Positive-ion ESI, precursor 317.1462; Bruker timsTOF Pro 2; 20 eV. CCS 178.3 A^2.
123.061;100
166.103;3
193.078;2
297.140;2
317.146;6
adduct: [M+H]+
formula: C18H18F2N2O
groups: lactam; secondary amine; benzene ring; aryl fluoride
name: 3-{[(4-fluoro-3-methylphenyl)methyl]amino}-1-(2-fluorophenyl)pyrrolidin-2-one
smiles: Cc1cc(CNC2CCN(c3ccccc3F)C2=O)ccc1F
